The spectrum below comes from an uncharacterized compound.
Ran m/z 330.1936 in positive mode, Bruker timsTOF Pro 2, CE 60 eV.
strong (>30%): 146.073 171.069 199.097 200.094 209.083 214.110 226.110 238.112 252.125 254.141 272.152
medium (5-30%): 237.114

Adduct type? [M+H]+. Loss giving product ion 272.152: C3H6O. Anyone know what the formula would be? C17H23N5O2. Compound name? 1-[5-(6-{[(2S)-1-hydroxypropan-2-yl]amino}pyridin-3-yl)pyrimidin-2-yl]piperidin-3-ol. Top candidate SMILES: CC(CO)Nc1ccc(-c2cnc(N3CCCC(O)C3)nc2)cn1.
